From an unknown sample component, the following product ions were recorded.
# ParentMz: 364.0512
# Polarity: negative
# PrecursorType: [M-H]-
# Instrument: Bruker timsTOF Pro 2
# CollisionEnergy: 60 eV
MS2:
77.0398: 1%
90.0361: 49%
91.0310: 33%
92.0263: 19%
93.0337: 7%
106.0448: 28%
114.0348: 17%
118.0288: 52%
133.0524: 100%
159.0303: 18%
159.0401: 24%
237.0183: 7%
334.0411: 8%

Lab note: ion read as [M-H]-, so M = 364.0512 + 1.0073 = 365.0585 Da.
Mass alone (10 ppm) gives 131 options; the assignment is C17H11N5O3S, error +0.6 ppm, RDBE 15.
The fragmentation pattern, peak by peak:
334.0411 C16H8N5O2S-, loss of formaldehyde (CH2O)
159.0303 C7H3N4O-, loss of C10H7NO2S
133.0524 C6H5N4-, loss of C11H5NO3S
93.0337 C6H5O-, loss of C11H5N5O2S
Parts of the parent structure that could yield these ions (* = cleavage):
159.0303 *C(=O)Nc1ccc2nncn2c1
133.0524 *Nc1ccc2nncn2c1
Confirmed: O=C(Nc1ccc2nncn2c1)c1csc(-c2ccc3c(c2)OCO3)n1 (C17H11N5O3S).
